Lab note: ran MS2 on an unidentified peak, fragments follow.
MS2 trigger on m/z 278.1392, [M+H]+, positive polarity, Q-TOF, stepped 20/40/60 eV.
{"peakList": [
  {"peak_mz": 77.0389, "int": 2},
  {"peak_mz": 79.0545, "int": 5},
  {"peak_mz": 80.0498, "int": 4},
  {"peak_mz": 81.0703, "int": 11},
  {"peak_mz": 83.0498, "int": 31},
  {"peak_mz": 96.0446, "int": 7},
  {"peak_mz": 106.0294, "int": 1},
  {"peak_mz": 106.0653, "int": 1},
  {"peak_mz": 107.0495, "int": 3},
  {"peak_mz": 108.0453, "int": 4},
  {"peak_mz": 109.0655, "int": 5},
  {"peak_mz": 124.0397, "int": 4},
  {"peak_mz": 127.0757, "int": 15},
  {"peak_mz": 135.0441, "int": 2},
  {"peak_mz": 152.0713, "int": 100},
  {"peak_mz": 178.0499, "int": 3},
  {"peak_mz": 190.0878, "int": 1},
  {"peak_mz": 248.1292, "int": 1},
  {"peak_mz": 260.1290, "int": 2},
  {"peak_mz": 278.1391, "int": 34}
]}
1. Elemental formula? C15H19NO4
2. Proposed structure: O=C(CCC1CCOC1)Nc1cccc2c1OCCO2
3. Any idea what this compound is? N-(2,3-dihydro-1,4-benzodioxin-5-yl)-3-(oxolan-3-yl)propanamide
